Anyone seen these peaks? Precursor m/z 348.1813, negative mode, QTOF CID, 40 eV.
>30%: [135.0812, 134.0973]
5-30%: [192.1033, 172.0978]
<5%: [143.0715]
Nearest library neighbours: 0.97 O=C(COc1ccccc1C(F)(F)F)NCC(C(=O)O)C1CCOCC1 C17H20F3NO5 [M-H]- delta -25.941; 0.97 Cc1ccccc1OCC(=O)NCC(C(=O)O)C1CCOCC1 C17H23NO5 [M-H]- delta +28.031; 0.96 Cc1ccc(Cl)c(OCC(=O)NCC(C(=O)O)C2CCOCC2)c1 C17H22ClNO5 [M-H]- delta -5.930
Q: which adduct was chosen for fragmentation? [M-H]-
Which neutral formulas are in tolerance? C19H27NO5 (-1.0 ppm), C12H27N7O3S (-3.0 ppm), C20H23N5O (-4.8 ppm), C12H25ClFN9 (-5.6 ppm), C15H23N7O3 (+6.7 ppm); 30 CHNOPSFCl formulas within 10 ppm
What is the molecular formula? C19H27NO5
Identify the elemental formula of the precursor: C19H26NO5-
Exercise: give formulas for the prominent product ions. 192.1033 C11H14NO2-, 172.0978 C8H14NO3-, 135.0812 C9H11O-, 134.0973 C9H12N-
Tentative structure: CC(C)c1ccccc1OCC(=O)NCC(C(=O)O)C1CCOCC1
